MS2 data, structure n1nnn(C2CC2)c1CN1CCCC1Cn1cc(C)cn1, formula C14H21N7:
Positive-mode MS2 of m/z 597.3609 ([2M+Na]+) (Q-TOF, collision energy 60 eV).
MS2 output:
Dominant, 30-100% at m/z 96.0810 [C6H10N+]; 178.1347 [C10H16N3+].
Intermediate, 5-30% at m/z 84.0808 [C5H10N+]; 200.1186; 227.1279; 310.1723 [C14H21N7Na+].
Minor, 0-5% at m/z 179.1306; 179.1430 [C10H17N3+]; 243.1372 [C12H15N6+].
CCS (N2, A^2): 235.6
